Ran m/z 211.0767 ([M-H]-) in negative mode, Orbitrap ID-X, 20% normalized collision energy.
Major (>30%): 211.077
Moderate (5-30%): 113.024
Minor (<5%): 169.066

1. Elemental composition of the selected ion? C14H11O2-
2. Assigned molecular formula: C14H12O2
3. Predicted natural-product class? Shikimates and Phenylpropanoids / Stilbenoids
4. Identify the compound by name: Pinosylvin
5. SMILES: Oc1cc(O)cc(C=Cc2ccccc2)c1
6. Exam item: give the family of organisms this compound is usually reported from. Pinaceae
